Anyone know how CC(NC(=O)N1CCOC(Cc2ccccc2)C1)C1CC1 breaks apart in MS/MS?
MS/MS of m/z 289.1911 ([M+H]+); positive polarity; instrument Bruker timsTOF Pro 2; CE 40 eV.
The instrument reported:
mz,intensity,formula
186.0917,3,C12H12NO+
178.1240,21,C11H16NO+
131.0494,4,C9H7O+
117.0708,83,C9H9+
115.0551,27,C9H7+
91.0550,100,C7H7+
74.0609,5,C3H8NO+
